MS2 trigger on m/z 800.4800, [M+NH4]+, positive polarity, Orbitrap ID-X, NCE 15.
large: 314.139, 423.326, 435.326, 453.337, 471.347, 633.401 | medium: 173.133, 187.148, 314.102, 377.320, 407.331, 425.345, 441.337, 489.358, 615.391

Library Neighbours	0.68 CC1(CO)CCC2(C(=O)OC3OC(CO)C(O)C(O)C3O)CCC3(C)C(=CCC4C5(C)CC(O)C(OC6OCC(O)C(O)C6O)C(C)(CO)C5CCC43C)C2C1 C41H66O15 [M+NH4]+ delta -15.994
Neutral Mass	782.4453
Formula	C41H66O14
Np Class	Terpenoids / Triterpenoids / Oleanane triterpenoids
Smiles	O=C(OC1OC(CO)C(O)C(O)C1O)C12CCC(C)(C)CC1C1=CCC3C4(C)CC(O)C(OC5OCC(O)C(O)C5O)C(C)(CO)C4CCC3(C)C1(C)CC2
Name	3-Ara-28-Glc-Bayogenin
Main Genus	Medicago
